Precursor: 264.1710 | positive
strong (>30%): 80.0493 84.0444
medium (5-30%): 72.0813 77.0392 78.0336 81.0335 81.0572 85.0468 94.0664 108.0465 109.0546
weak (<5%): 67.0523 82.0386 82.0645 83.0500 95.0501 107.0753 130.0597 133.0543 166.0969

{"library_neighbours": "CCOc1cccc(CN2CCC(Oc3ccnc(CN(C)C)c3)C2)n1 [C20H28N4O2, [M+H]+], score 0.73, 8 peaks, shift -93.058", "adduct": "[M+H]+", "neutral_mass": "263.1634", "candidate_formulas": "C14H21N3O2 (+1.3 ppm), C12H26NO3P (-5.0 ppm), C7H18FN9O (+7.2 ppm); 7 CHNOPSFCl formulas within 10 ppm", "formula": "C14H21N3O2", "fragments": "108.0465 C6H6NO+; 94.0664 C6H8N+; 84.0444 C4H6NO+; 81.0572 C5H7N+; 81.0335 C5H5O+; 80.0493 C5H6N+; 77.0392 C6H5+; 72.0813 C4H10N+", "smiles": "N(CC(c1ccco1)N1CCCC1)C(=O)N1CCC1", "instrument": "Bruker timsTOF Pro 2", "collision_energy": "60 eV", "ccs": "159.8"}
